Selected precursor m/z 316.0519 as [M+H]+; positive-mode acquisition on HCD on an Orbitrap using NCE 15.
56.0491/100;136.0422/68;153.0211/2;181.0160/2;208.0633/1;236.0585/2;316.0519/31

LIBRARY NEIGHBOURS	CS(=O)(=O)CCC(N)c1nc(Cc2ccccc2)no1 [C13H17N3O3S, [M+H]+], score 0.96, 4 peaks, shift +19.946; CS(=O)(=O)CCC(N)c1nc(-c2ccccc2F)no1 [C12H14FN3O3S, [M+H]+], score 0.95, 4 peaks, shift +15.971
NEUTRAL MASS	315.0444
CANDIDATE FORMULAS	C12H14ClN3O3S (+0.6 ppm), C10H16ClFNO5P (+2.4 ppm), C9H12ClF2N3O5 (+4.0 ppm); 35 CHNOPSFCl formulas within 5 ppm
FORMULA	C12H14ClN3O3S
PRECURSOR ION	C12H15ClN3O3S+
FRAGMENTS	136.0422 C4H10NO2S+; 56.0491 C3H6N+
SMILES	CS(=O)(=O)CCC(N)c1nc(-c2ccc(Cl)cc2)no1
